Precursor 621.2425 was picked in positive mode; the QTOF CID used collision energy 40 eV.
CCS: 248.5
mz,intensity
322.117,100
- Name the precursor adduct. [2M+Na]+
- exact_mass_neutral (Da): 299.1270
- What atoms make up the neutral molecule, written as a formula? C16H17N3O3
- Assign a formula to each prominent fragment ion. 322.117 C16H17N3NaO3+
- In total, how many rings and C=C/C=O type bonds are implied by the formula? 10
